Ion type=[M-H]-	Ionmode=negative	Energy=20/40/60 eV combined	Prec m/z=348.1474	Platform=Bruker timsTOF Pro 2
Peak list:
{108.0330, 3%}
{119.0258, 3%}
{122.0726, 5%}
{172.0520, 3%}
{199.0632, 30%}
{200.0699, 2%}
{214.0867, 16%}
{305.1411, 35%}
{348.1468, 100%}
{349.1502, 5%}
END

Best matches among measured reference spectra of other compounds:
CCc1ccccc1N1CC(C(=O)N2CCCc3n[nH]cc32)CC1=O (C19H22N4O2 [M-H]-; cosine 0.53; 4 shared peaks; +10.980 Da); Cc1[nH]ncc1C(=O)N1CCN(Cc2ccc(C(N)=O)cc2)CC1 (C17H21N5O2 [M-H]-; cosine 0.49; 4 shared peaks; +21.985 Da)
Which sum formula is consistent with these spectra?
C19H19N5O2
MS2 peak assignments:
122.0726 C6H8N3-
What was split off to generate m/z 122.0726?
C13H10N2O2
Structure, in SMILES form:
CN(Cc1cnccn1)C(=O)Nc1ccnc(OCc2ccccc2)c1
Which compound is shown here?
1-[2-(benzyloxy)pyridin-4-yl]-3-methyl-3-[(pyrazin-2-yl)methyl]urea
